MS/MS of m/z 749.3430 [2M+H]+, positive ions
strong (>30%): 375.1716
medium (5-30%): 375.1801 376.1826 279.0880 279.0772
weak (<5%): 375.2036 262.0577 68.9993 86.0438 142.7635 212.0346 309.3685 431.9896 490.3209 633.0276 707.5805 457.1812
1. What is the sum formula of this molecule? C20H26N2O3S
2. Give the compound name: (1-cyclopentylethyl)({[2-(3-methanesulfonylphenoxy)pyridin-3-yl]methyl})amine
3. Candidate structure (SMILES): CC(NCc1cccnc1Oc1cccc(S(C)(=O)=O)c1)C1CCCC1
4. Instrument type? Bruker timsTOF Pro 2
5. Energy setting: 40 eV
6. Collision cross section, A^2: 261.6
